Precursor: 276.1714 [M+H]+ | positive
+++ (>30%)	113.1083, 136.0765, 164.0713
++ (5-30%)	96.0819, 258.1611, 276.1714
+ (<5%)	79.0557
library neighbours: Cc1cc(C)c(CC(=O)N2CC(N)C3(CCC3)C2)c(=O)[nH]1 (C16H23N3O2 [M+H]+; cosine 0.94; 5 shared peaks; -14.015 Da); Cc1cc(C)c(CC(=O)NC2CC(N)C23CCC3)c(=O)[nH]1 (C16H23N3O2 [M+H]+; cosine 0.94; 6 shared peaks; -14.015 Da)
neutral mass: 275.1634
candidate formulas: C8H21N9S (+0.2 ppm), C15H21N3O2 (+2.7 ppm), C13H26NO3P (-3.3 ppm); 9 CHNOPSFCl formulas within 10 ppm
formula: C15H21N3O2
fragments: 258.1611 C15H20N3O+; 164.0713 C9H10NO2+; 136.0765 C8H10NO+; 113.1083 C6H13N2+; 96.0819 C6H10N+
smiles: Cc1cc(C)c(CC(=O)N2CC3CCC3(N)C2)c(=O)[nH]1
instrument: Bruker timsTOF Pro 2
collision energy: 20 eV
ccs: 166.0
